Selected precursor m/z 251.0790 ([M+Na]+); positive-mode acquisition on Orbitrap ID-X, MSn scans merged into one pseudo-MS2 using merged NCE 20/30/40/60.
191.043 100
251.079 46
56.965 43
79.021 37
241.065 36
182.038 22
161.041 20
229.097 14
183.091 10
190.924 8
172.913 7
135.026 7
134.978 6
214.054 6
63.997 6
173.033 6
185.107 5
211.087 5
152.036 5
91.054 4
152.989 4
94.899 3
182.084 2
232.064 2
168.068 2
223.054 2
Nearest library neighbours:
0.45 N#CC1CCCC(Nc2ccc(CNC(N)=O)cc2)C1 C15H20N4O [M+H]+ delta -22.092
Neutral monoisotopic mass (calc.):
228.0899
Which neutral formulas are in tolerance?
C13H12N2O2 (-0.4 ppm), C5H14ClFN6O (-1.7 ppm), C10H16ClF3 (+2.3 ppm), C8H13ClN6 (+3.3 ppm), C6H12N8S (-3.4 ppm); 7 CHNOPSFCl formulas within 5 ppm
Formula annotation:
C13H12N2O2
What's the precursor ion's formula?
C13H12N2NaO2+
What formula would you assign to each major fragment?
211.087 C13H11N2O+, 183.091 C12H11N2+, 173.033 C7H6N2NaO2+
Enter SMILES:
O=C(O)c1nn(-c2ccccc2)c2c1CCC2
